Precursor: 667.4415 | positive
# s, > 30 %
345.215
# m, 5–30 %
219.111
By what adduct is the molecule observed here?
[2M+Na]+
Provide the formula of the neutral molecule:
C18H30N2O3
Q: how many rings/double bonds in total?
5
Library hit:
N-[(2R)-3-cyclobutyl-1-[7-(hydroxymethyl)-1-azaspiro[3.5]nonan-1-yl]-1-oxopropan-2-yl]acetamide
Any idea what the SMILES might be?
CC(=O)NC(CC1CCC1)C(=O)N1CCC12CCC(CO)CC2
Which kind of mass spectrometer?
Bruker timsTOF Pro 2
Which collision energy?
40 eV
CCS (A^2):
261.7
